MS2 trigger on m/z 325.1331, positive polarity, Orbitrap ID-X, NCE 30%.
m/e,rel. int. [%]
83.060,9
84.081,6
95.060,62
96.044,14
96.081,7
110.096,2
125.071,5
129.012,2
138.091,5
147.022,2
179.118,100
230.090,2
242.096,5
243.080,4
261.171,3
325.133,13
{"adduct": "[M+H]+", "neutral_mass": "324.1256", "formula": "C14H20N4O3S", "diagnostic_ions": "84.081 = tetrahydropyridinium (piperidine type)", "groups": "sulfone, tertiary amine, piperidine, imidazole", "smiles": "Cc1cc(CN2CCC(S(=O)(=O)c3nccn3C)CC2)on1"}
